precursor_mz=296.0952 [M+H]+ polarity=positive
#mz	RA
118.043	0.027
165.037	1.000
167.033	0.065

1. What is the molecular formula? C14H17NO4S
2. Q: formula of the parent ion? C14H18NO4S+
3. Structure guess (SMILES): CSCc1ccc(C(=O)N2CCOCC2C(=O)O)cc1
4. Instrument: Bruker timsTOF Pro 2
5. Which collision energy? 20 eV
6. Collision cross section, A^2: 169.2
